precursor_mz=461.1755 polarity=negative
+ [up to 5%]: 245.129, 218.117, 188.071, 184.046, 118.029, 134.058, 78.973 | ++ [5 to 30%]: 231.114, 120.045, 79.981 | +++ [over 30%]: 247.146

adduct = [M+HCOO]-
neutral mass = 416.1770
formula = C22H28N2O4S
class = Organoheterocyclic compounds > Piperidines
groups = amide; methoxy; sulfonamide; benzene ring; piperidine
smiles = COc1ccc(CNC(=O)C2CCN(S(=O)(=O)Cc3ccccc3C)CC2)cc1
instrument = Bruker timsTOF Pro 2
collision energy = 60 eV
ccs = 211.9
